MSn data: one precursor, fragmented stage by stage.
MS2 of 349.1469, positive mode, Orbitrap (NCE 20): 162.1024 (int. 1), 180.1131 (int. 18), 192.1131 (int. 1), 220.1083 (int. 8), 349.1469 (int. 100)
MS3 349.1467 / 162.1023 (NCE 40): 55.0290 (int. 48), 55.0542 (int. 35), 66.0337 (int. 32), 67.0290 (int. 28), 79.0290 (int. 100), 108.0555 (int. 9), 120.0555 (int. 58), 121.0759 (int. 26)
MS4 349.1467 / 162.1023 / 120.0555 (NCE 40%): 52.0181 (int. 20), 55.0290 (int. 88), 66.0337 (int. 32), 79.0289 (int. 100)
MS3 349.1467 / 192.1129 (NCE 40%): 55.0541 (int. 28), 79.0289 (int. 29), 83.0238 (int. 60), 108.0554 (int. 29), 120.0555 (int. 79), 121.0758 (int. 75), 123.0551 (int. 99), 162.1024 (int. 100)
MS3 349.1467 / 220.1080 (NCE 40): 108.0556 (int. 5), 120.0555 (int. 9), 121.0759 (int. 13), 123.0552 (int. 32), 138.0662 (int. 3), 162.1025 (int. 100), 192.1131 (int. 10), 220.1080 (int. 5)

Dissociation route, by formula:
C17H19F2N4O2+, minus C8H7F2NO2 gives C9H12N3+, minus C3H6 gives C6H6N3+
C17H19F2N4O2+, minus C7H5F2NO gives C10H14N3O+
C17H19F2N4O2+, minus C6H5F2N gives C11H14N3O2+
adduct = [M+H]+
formula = C17H18F2N4O2
smiles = C(Oc1cc(C)nc(N2CCCC2)n1)C(=O)Nc1ccc(F)cc1F
